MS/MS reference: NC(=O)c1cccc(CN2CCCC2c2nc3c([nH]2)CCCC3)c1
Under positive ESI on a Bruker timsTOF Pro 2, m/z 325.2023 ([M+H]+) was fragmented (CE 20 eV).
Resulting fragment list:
tall [above 30% of base peak] at m/z 123.0920 203.1184 325.2031.
medium [5-30%] at m/z 94.0654 175.1229 237.0793.
short [below 5%] at m/z 82.0649 163.1231 222.0679.
Collision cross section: 172.6
